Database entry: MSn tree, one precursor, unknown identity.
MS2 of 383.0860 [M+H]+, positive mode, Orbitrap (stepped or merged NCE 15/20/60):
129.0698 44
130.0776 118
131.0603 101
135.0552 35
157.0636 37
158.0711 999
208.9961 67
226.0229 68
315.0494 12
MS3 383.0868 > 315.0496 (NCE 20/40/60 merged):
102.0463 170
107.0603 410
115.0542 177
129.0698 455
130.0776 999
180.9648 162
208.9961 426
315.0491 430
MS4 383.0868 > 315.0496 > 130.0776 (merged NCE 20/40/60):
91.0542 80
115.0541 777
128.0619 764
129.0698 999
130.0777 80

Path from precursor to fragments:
C19H20BrN4+ -(C3H4N2)-> C16H16BrN2+ -(C6H6BrN2)-> C10H10+
Q: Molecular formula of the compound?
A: C19H19BrN4
Q: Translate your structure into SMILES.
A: c1(C2(CNC(c3cccnc3)c3ncc[nH]3)CC2)cccc(Br)c1
